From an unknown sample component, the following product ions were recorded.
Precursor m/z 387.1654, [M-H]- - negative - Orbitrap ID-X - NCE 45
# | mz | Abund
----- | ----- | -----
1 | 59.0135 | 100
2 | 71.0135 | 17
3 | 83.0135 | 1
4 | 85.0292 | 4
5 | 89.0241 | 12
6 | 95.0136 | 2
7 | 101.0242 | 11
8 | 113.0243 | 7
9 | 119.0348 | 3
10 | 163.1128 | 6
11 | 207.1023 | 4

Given [M-H]-, one obtains M = 387.1654 + 1.0073 = 388.1727 Da.
5 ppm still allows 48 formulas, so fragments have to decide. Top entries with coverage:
C12H21FN10O4 -1.2 ppm, 100%
C18H28O9 -1.7 ppm, 100%
C19H29FO5S +1.8 ppm, 100%
C13H25N8O4P -2.5 ppm, 100%
C19H32O4S2 -3.9 ppm, 100%
Result: C18H28O9 (-1.7 ppm, RDBE 5). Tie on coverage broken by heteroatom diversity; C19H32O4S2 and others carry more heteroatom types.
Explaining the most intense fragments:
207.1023 C12H15O3-, loss of a hexose (C6H12O6)
163.1128 C11H15O-, loss of C7H12O8
113.0243 C5H5O3-, loss of C13H22O6; hexuronic-acid or hexose ring fragment
101.0242 C4H5O3-, loss of C14H22O6
89.0241 C3H5O3-, loss of C15H22O6
85.0292 C4H5O2-, loss of C14H22O7
71.0135 C3H3O2-, loss of C15H24O7
59.0135 C2H3O2-, loss of C16H24O7; acetate or sugar cross-ring ion
The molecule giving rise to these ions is O=C(O)CC1CCC(=O)C1CC=CCCOC1OC(CO)C(O)C(O)C1O (C18H28O9).
Natural-product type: Fatty acids; Fatty acyl glycosides
